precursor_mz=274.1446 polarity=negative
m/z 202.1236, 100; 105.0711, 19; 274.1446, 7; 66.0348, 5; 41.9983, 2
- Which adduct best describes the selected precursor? [M-H]-
- Which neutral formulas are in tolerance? C14H23F2NS (-0.2 ppm), C16H21NO3 (-1.0 ppm), C9H18FN7O2 (+4.6 ppm); 7 CHNOPSFCl formulas within 5 ppm
- Which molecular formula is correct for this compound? C16H21NO3
- What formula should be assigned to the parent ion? C16H20NO3-
- Give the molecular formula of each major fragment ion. 202.1236 C13H16NO-, 105.0711 C8H9-, 66.0348 C4H4N-
- Determine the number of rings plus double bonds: 7
- Structural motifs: carboxylic acid; amide; benzene ring
- 2D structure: Cc1ccc(C(=O)N(CCC(=O)O)CC2CC2)cc1C
- Which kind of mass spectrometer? Orbitrap ID-X, MSn scans merged into one pseudo-MS2
- Which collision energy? merged NCE 20/30/40/60
